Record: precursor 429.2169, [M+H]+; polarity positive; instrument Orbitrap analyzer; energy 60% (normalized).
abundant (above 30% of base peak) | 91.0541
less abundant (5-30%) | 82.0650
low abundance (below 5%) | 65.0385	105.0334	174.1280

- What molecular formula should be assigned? C27H28N2O3
- Structure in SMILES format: O=C(COc1ccc(C(=O)c2ccccc2)cc1)NC1CCN(Cc2ccccc2)CC1
- Name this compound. AdipoRon
